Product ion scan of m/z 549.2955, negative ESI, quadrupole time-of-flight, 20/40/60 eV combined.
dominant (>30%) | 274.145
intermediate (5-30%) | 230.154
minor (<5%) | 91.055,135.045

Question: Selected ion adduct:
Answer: [2M-H]-
Question: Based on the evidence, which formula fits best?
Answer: C16H21NO3
Question: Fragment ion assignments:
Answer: 274.145 C16H20NO3-; 230.154 C15H20NO-; 135.045 C8H7O2-
Question: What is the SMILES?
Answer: O=C(Cc1cccc(C(=O)O)c1)NCC1CCCCC1
